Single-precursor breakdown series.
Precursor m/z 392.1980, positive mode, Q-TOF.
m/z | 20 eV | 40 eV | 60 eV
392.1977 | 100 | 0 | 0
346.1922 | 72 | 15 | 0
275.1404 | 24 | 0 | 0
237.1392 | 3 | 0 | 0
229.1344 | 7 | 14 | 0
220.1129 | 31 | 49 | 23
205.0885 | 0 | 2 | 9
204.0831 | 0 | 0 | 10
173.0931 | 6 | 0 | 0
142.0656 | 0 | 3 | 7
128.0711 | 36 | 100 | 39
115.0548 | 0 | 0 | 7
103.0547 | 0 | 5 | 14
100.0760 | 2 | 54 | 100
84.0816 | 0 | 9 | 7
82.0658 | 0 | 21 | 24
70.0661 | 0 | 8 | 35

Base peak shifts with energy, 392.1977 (C23H26N3O3+) first, then 100.0760 (C5H10NO+) at the top of the ramp.
So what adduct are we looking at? [M+H]+
Fragment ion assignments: 346.1922 C22H24N3O+; 275.1404 C15H19N2O3+; 229.1344 C14H17N2O+; 220.1129 C16H14N+; 128.0711 C6H10NO2+; 103.0547 C8H7+; 100.0760 C5H10NO+; 82.0658 C5H8N+
Deduce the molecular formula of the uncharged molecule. C23H25N3O3
SMILES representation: O=C(CN1CCCC1C(=O)O)NCC(c1ccccc1)c1c[nH]c2ccccc12
